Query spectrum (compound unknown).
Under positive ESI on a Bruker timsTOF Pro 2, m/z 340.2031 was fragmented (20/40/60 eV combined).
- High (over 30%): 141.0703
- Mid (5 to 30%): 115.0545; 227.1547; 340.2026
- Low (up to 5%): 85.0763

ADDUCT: [M+H]+
FORMULA: C20H25N3O2
SMILES: CC(=O)NC(C)C(=O)N1CCN(Cc2cccc3ccccc23)CC1
